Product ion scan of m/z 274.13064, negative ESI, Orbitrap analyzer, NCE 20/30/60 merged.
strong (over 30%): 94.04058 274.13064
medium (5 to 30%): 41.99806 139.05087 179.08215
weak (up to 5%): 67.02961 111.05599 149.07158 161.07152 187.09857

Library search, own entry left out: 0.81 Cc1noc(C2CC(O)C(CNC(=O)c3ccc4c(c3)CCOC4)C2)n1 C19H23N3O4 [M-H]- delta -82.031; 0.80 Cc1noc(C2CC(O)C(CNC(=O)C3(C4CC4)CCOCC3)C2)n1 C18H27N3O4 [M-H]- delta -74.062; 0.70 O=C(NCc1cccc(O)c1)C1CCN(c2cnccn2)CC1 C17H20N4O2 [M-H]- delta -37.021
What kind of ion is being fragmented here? [M-H]-
Write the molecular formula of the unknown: C13H17N5O2
rdbe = 8
Please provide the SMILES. Cc1noc(C2CC(O)C(CNc3cnccn3)C2)n1
Exam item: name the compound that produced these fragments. (1R,2R,4S)-4-(3-methyl-1,2,4-oxadiazol-5-yl)-2-{[(pyrazin-2-yl)amino]methyl}cyclopentan-1-ol
